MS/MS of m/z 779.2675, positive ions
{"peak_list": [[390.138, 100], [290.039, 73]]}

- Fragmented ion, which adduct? [2M+H]+
- Identify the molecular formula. C20H21ClFN3O2
- Instrument: Bruker timsTOF Pro 2
- Which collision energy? stepped 20/40/60 eV
- CCS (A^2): 270.7
